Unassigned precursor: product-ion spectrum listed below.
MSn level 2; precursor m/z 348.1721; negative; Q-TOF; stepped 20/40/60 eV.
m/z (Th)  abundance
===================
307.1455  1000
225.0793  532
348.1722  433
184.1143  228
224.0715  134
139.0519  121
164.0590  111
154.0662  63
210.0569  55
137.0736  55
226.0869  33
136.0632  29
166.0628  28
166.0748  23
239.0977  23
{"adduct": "[M-H]-", "neutral_mass": "349.1790", "fragments": "307.1455 C19H19N2O2-; 184.1143 C13H14N-; 164.0590 C8H8N2O2-; 154.0662 C11H8N-; 139.0519 C6H7N2O2-; 137.0736 C7H9N2O-", "formula": "C21H23N3O2", "smiles": "Cc1noc(C2CC2)c1NC(=O)N1C2C=C(c3ccccc3)CC1CC2"}
